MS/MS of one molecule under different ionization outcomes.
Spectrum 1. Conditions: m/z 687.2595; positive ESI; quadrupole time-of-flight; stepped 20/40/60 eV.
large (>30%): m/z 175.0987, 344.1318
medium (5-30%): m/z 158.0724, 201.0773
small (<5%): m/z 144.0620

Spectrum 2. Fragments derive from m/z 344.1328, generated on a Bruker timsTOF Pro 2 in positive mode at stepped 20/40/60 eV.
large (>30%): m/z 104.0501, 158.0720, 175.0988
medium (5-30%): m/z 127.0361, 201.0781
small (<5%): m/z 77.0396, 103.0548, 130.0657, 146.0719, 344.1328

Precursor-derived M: 343.1261 from 687.2595 as [2M+H]+; 343.1255 from 344.1328 as [M+H]+.
Formula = C17H15F2N5O
Fragments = from the [M+H]+ precursor, 201.0781 C10H9N4O+, 127.0361 C7H5F2+
Smiles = O=C(NCc1nc(-c2ccccc2)n[nH]1)NCc1cc(F)ccc1F
